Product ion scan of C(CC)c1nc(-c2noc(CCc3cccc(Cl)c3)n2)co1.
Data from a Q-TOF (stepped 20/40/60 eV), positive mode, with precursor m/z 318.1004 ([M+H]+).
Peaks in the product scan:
77.0390 12% = C6H5+, 83.0245 10% = C3H3N2O+, 103.0548 57% = C8H7+, 125.0160 34% = C7H6Cl+, 139.0316 100% = C8H8Cl+, 152.0827 68% = C7H10N3O+, 318.1013 62% = C16H17ClN3O2+
Ion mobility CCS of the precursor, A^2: 169.7
